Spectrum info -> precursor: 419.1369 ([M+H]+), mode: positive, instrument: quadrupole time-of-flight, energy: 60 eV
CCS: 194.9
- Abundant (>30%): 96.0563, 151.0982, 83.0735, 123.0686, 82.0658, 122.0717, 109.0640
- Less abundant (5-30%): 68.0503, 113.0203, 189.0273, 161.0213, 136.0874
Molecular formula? C17H21F3N4O3S. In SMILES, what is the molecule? CC(C)n1cnnc1C1CCCN(S(=O)(=O)c2ccc(OC(F)F)c(F)c2)C1. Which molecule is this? 1-[4-(difluoromethoxy)-3-fluorobenzenesulfonyl]-3-[4-(propan-2-yl)-4H-1,2,4-triazol-3-yl]piperidine.
